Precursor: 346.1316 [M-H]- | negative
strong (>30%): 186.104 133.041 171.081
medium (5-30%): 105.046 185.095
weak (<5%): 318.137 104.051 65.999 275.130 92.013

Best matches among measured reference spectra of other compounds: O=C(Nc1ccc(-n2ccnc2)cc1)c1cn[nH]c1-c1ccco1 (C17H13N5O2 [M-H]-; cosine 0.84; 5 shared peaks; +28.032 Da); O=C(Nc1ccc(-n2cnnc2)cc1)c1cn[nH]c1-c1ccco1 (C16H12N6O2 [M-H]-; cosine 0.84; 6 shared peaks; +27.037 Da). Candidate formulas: C16H26FNO2S2 (-0.1 ppm), C19H17N5O2 (+1.9 ppm), C13H22ClN5O4 (+8.2 ppm); 64 CHNOPSFCl formulas within 10 ppm. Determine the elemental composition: C19H17N5O2. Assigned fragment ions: 186.104 C11H12N3-; 133.041 C7H5N2O-; 105.046 C6H5N2-. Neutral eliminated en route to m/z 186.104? C8H4N2O2. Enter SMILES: Cc1ncn(-c2ccc(NC(=O)c3cn[nH]c3-c3ccco3)cc2)c1C. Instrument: Bruker timsTOF Pro 2. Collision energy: 40 eV. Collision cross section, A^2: 193.2.
